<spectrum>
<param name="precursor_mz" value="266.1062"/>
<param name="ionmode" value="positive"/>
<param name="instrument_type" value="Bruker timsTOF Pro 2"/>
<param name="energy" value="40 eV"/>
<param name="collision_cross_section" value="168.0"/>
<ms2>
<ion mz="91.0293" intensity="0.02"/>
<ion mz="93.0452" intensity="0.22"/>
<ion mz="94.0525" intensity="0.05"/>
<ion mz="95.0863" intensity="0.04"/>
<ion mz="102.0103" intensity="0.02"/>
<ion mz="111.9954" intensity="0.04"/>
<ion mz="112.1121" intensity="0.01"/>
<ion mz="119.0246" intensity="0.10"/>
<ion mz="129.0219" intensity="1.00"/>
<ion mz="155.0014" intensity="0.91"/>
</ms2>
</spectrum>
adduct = [M+H]+
neutral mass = 265.0982
precursor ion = C13H17ClN3O+
fragments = 155.0014 C6H4ClN2O+, 129.0219 C5H6ClN2+, 119.0246 C6H3N2O+, 94.0525 C5H6N2+, 93.0452 C5H5N2+
formula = C13H16ClN3O
rdbe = 7
groups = urea; pyridine; aryl chloride
smiles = O=C(Nc1cncc(Cl)c1)NC12CCC(CC1)C2
